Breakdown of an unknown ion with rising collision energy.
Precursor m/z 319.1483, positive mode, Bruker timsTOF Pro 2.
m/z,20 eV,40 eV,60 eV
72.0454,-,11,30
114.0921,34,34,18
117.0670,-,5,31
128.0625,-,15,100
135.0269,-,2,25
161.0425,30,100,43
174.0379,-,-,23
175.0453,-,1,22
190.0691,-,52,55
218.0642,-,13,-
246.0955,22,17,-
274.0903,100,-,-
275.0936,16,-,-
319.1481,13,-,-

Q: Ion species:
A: [M+H]+
Q: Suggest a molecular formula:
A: C17H22N2O2S
Q: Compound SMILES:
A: C(CC(=O)N(C)C)Cn1c(-c2ccccc2)c(CC)sc1=O
